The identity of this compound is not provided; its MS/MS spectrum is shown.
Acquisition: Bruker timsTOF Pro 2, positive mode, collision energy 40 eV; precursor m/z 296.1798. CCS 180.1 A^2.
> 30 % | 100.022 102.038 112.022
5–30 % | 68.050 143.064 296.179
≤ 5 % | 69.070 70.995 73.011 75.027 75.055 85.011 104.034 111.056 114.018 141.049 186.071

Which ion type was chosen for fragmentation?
[M+H]+
What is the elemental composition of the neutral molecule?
C15H25N3OS
Compound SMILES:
Cc1ncc(CN(C)C(=O)NC2CCCCCCC2)s1
Name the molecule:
1-cyclooctyl-3-methyl-3-[(2-methyl-1,3-thiazol-5-yl)methyl]urea
